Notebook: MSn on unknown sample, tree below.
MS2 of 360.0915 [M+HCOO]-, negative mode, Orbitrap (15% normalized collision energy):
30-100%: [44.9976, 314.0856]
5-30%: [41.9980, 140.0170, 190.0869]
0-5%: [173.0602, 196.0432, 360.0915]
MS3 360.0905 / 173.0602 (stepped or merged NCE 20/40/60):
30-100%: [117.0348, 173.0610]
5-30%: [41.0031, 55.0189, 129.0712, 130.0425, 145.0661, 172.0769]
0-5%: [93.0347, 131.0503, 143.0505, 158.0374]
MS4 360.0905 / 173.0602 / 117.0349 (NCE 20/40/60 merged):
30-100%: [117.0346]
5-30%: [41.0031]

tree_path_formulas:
C18H18NO5S-, minus C7H9NO3S gives C11H9O2-, minus C3H4O gives C8H5O-
{"formula": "C17H17NO3S", "smiles": "O=C(Cc1cccs1)NCCC(O)c1cc2ccccc2o1"}
